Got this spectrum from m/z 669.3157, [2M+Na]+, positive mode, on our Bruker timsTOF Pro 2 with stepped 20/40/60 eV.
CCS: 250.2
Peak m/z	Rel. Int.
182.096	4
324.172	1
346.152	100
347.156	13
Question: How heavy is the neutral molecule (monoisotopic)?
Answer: 323.1634
Question: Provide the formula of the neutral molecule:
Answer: C19H21N3O2
Question: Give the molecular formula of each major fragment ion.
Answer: 346.152 C19H21N3NaO2+, 182.096 C13H12N+
Question: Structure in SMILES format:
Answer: n1ccccc1C(NC(=O)C1CCCC(=O)N1)c1ccc(C)cc1
